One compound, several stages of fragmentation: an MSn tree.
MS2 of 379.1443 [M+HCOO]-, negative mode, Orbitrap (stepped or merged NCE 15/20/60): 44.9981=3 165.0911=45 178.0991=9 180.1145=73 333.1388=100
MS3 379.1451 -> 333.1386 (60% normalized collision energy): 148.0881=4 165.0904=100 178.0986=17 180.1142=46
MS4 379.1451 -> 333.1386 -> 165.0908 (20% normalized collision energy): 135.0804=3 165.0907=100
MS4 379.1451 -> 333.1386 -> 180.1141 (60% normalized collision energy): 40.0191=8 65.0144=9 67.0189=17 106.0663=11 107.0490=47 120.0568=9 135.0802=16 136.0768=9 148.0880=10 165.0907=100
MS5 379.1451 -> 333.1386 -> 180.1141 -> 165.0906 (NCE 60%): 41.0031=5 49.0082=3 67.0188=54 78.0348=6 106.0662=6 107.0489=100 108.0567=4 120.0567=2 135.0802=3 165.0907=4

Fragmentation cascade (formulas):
C17H23N4O4S- -(CH2O2)-> C16H21N4O2S- -(C8H10NOS)-> C8H11N3O-
C17H23N4O4S- -(CH2O2)-> C16H21N4O2S- -(C7H7NOS)-> C9H14N3O- -(CH3)-> C8H11N3O-
- Elemental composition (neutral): C16H22N4O2S
- Elucidated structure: CC(NC(=O)Nc1cc(C2CCCOC2)nn1C)c1cccs1
